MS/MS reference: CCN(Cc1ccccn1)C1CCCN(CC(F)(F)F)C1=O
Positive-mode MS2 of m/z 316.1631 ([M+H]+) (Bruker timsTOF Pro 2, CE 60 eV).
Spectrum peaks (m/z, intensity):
High (30-100%): 152.069 [C6H9F3N+] 107.061 167.080 [C6H10F3N2+] 110.022 [C3H3F3N+] 92.050
Mid (5-30%): 80.050 150.053 [C6H7F3N+] 98.097 [C6H12N+] 195.075 [C7H10F3N2O+] 83.011 [C2H2F3+] 82.066 [C5H8N+] 180.088 [C7H11F3N2+] 195.111 [C8H14F3N2+] 94.065 [C6H8N+] 147.074
Low (0-5%): 96.081 [C6H10N+] 68.051 [C4H6N+] 164.069 [C7H9F3N+] 70.066 [C4H8N+] 65.039
Ion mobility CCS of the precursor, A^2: 164.8
